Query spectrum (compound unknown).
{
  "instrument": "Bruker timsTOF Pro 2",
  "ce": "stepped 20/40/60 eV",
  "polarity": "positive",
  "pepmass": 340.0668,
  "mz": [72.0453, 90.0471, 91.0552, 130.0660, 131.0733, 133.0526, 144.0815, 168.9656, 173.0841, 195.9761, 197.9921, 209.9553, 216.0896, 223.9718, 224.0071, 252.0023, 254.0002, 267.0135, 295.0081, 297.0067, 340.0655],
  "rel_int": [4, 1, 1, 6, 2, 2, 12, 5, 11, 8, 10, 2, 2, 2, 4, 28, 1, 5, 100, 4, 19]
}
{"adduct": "[M+H]+", "neutral_mass": "339.0582", "precursor_ion": "C14H19BrN3O2+", "fragments": "295.0081 C12H12BrN2O2+; 267.0135 C11H12BrN2O+; 252.0023 C11H11BrNO+; 197.9921 C8H9BrN+; 195.9761 C8H7BrN+; 173.0841 C11H11NO+; 144.0815 C10H10N+; 130.0660 C9H8N+", "neutral_losses": "C2H7N (dimethylamine or ethylamine) to 295.0081", "formula": "C14H18BrN3O2", "rdbe": "7", "groups": "lactam, urea, benzene ring, aryl bromide", "smiles": "Cc1cc(N2CCC(NC(=O)N(C)C)C2=O)ccc1Br"}
